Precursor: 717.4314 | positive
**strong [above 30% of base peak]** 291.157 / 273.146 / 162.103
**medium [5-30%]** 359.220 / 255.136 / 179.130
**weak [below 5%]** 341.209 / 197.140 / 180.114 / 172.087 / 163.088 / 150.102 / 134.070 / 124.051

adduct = [2M+H]+
formula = C18H26N6O2
precursor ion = C36H53N12O4+
smiles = n1ncn(C)c1C1CC(O)C(CNC(=O)c2ccnn2C2CCCC2)C1
instrument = Bruker timsTOF Pro 2
collision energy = 60 eV
ccs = 260.6
